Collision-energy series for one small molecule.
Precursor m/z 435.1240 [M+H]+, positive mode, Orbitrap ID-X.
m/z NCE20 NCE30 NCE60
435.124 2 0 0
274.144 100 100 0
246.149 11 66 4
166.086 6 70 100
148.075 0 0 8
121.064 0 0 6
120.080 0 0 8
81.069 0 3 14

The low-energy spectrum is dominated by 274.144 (C16H20NO3+), the high-energy spectrum by 166.086 (C9H12NO2+).
Formula	C22H24Cl2N2O3
Smiles	O=C(Nc1ccc(Cl)c(Cl)c1)C1CCC(N2C(=O)C3C4CCC(C4)C3C2=O)CC1
Name	N-(3,4-dichlorophenyl)-4-(1,3-dioxooctahydro-2H-4,7-methanoisoindol-2-yl)cyclohexanecarboxamide
